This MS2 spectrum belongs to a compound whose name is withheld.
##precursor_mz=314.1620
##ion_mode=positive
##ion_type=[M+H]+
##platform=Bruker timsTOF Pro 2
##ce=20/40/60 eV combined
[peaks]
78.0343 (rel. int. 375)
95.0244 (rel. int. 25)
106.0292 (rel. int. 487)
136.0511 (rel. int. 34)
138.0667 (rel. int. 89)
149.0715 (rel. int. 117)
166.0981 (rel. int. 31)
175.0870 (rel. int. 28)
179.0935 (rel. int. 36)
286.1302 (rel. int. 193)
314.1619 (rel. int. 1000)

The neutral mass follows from [M+H]+ as 314.1620 - 1.0073 = 313.1547 Da.
Accurate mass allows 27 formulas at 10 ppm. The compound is C16H19N5O2 (+2.7 ppm, 10 rings plus double bonds).
Formulas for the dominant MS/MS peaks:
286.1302 C14H16N5O2+, loss of ethylene (C2H4)
149.0715 C8H9N2O+, loss of C8H11N3O
138.0667 C6H8N3O+, loss of C10H12N2O
106.0292 C6H4NO+, loss of C10H16N4O
78.0343 C5H4N+, loss of C11H16N4O2
The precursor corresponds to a C16H19N5O2 species with structure c1cc(C(=O)N2CCN(c3nccc(OCC)n3)CC2)ccn1.
